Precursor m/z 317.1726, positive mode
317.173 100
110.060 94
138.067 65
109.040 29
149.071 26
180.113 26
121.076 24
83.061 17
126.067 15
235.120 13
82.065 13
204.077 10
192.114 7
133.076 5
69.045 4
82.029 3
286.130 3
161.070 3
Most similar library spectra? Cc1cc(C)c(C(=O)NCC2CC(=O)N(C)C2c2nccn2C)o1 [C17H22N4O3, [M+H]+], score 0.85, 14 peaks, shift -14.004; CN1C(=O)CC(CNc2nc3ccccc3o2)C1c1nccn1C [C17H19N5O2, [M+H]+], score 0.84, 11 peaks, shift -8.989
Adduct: [M+H]+
Formula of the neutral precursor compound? C15H20N6O2
Major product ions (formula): 180.113 C9H14N3O+; 149.071 C8H9N2O+; 138.067 C6H8N3O+; 110.060 C6H8NO+; 109.040 C5H5N2O+
Structure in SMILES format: c1(C2C(CNc3nccc(OC)n3)CC(=O)N2C)nccn1C
Instrument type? Bruker timsTOF Pro 2
Collision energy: stepped 20/40/60 eV
Collision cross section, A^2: 172.9
